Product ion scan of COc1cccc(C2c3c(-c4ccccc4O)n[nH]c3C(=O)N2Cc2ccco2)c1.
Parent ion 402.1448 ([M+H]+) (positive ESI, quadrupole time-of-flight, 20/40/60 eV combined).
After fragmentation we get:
81.0349:130 120.0455:77 121.0658:396 162.0561:180 186.0560:167 305.0935:999 334.1194:954 402.1463:156
